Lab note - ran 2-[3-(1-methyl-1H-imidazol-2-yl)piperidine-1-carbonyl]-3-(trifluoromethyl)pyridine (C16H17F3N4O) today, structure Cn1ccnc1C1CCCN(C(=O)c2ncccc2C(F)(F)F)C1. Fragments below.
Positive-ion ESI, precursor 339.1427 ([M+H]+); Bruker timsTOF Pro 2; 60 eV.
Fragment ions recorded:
81.045  22 (C4H5N2+), 95.061  132 (C5H7N2+), 96.068  65 (C5H8N2+), 107.061  60 (C6H7N2+), 109.076  76 (C6H9N2+), 119.061  20 (C7H7N2+)
120.069  59 (C7H8N2+), 121.076  133 (C7H9N2+), 126.015  108 (C6H2F2N+), 133.076  93 (C8H9N2+), 134.083  56 (C8H10N2+), 135.092  102 (C8H11N2+)
137.107  37 (C8H13N2+), 146.021  1000 (C6H3F3N+), 147.092  25 (C9H11N2+), 149.108  72 (C9H13N2+), 192.114  73 (C10H14N3O+)
Collision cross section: 168.2
